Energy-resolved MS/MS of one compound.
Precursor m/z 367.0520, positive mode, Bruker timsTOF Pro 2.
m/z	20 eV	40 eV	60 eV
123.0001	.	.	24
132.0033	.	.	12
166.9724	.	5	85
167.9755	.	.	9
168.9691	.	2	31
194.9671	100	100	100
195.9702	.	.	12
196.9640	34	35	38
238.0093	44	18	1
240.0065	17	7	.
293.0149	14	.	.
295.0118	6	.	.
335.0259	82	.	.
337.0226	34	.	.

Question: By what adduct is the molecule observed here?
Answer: [M+H]+
Question: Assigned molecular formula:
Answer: C16H15ClN2O4S
Question: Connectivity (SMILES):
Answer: C1(CC(=O)OC)C(=O)NCCN1C(=O)c1sc2ccccc2c1Cl
